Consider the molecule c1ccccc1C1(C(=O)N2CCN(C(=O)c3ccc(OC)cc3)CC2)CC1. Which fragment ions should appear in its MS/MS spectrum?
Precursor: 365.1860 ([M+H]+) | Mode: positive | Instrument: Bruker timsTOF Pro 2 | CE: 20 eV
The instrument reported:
[117.0705,15]
[135.0447,100]
[145.0655,6]
[365.1871,9]
Ion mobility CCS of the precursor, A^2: 191.3
